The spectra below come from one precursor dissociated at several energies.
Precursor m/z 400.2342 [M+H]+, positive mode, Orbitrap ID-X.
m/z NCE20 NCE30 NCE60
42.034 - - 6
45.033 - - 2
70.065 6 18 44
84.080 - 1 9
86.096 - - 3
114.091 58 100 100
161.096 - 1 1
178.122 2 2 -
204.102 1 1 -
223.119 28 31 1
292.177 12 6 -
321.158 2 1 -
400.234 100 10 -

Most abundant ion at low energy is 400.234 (C21H30N5O3+); at high energy it is 114.091 (C6H12NO+).
- Assign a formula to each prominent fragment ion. 292.177 C14H22N5O2+, 223.119 C10H15N4O2+, 114.091 C6H12NO+, 70.065 C4H8N+
- Molecular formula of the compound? C21H29N5O3
- 2D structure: COc1ccc(C2CCCN2C(=O)Nc2cnn(CCN3CCOCC3)c2)cc1
